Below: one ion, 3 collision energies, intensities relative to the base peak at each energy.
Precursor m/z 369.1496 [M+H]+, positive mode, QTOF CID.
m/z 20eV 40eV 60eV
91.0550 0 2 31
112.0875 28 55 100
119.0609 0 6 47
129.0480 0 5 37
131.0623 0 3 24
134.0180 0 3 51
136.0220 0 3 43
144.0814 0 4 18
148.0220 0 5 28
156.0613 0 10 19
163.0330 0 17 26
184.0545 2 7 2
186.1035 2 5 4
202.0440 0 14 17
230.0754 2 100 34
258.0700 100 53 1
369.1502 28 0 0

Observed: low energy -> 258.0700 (C13H12N3OS+) base peak; high energy -> 112.0875 (C5H10N3+) base peak.
- Assign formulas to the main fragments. 258.0700 C13H12N3OS+, 230.0754 C12H12N3S+, 202.0440 C10H8N3S+, 112.0875 C5H10N3+
- What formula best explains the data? C18H20N6OS
- Molecular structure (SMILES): Cc1cc(NC(=O)CSc2nc(C3CC3)n(-c3ccccc3)n2)n(C)n1
- Give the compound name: 2-[(5-cyclopropyl-1-phenyl-1H-1,2,4-triazol-3-yl)sulfanyl]-N-(1,3-dimethyl-1H-pyrazol-5-yl)acetamide
